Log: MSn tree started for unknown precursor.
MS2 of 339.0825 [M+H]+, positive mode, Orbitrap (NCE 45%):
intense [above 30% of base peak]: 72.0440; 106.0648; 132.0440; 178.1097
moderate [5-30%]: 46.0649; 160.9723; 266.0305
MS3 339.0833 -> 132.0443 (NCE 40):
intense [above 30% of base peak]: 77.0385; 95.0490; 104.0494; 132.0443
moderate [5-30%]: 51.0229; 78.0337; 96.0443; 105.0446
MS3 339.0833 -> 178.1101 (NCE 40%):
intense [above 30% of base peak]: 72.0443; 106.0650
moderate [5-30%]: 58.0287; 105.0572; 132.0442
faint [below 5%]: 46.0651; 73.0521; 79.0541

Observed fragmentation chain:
C15H19N2O3S2+ -(C7H13NO2S2)-> C8H6NO+
C15H19N2O3S2+ -(C5H5O2S2)-> C10H14N2O+
{"formula": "C15H18N2O3S2", "smiles": "Cc1ccc(S(=O)(=O)Nc2ccc(CC(=O)N(C)C)cc2)s1"}
